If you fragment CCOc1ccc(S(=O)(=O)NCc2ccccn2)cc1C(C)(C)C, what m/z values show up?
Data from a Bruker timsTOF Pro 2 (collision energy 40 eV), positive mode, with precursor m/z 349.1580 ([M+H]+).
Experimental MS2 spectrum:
171.023 999
149.097 937 C10H13O+
92.050 868 C6H6N+
197.064 614 C10H13O2S+
182.040 570 C9H10O2S+
148.089 502 C10H12O+
107.061 489 C6H7N2+
121.065 448 C8H9O+
139.022 255 C7H7OS+
151.058 219 C9H11S+
133.065 192
105.070 191 C8H9+
179.053 131 C10H11OS+
91.054 128 C7H7+
177.091 124
164.030 121 C9H8OS+
Ion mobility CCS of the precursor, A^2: 188.4
